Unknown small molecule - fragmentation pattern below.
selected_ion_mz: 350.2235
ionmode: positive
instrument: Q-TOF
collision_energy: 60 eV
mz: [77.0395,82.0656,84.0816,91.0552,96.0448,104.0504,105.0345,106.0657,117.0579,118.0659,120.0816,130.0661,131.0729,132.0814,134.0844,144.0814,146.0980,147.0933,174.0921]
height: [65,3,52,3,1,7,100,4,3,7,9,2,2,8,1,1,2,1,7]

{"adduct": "[M+H]+", "fragments": "105.0345 C7H5O+; 84.0816 C5H10N+; 77.0395 C6H5+", "formula": "C22H27N3O", "rdbe": "11", "smiles": "O=C(c1ccccc1)N1CCC(CN2CCC(Nc3ccccc3)C2)C1"}
